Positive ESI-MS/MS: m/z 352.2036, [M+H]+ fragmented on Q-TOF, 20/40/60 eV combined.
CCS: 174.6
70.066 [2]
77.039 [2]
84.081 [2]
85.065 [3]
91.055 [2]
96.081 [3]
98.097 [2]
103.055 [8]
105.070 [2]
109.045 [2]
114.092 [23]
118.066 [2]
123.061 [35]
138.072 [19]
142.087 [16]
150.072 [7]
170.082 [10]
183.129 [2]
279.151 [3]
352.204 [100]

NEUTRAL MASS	351.1958
CANDIDATE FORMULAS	C18H26FN3O3 (+1.4 ppm), C15H31Cl2N5 (+1.9 ppm), C17H31ClFNO3 (-3.8 ppm), C16H34NO3PS (-9.6 ppm); 31 CHNOPSFCl formulas within 10 ppm
FORMULA	C18H26FN3O3
FRAGMENTS	170.082 C8H12NO3+; 142.087 C7H12NO2+; 138.072 C8H9FN+; 123.061 C8H8F+; 114.092 C6H12NO+
DIAGNOSTIC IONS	77.039 = phenyl
RDBE	7
SMILES	CN(C)Cc1cc(CNC(=O)CN2CCCCC(O)C2=O)ccc1F
NAME	N-({3-[(dimethylamino)methyl]-4-fluorophenyl}methyl)-2-(3-hydroxy-2-oxoazepan-1-yl)acetamide
